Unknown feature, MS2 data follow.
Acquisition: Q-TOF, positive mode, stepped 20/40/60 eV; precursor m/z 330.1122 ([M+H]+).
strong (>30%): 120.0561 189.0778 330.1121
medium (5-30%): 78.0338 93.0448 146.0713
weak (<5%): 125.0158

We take [M+H]+, so the intact neutral weighs 330.1122 - 1.0073 = 329.1049 Da.
Filtering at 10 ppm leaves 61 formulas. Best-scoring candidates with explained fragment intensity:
C11H13F2N7O3 +0.4 ppm, 100%
C13H19N3O5S +1.2 ppm, 100%
C16H16ClN5O +1.8 ppm, 100%
C15H16N5O2P +2.3 ppm, 100%
C14H15N7OS -2.9 ppm, 100%
Equal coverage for C16H16ClN5O and C11H13F2N7O3 in the MS/MS; the formula we report is C16H16ClN5O (+1.8 ppm, RDBE 11).
Key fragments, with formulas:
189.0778 C9H9N4O+, loss of C7H8ClN
146.0713 C8H8N3+, loss of C8H9ClN2O
125.0158 C7H6Cl+, loss of C9H11N5O; chlorobenzyl
120.0561 C6H6N3+, loss of C10H11ClN2O
Fragment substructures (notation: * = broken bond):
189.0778 *C(=O)NC(C)c1nnc2ccccn12
146.0713 *C(C)c1nnc2ccccn12
125.0158 *Cc1ccc(Cl)cc1
120.0561 *c1nnc2ccccn12
Note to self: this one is CC(NC(=O)NCc1ccc(Cl)cc1)c1nnc2ccccn12, C16H16ClN5O.
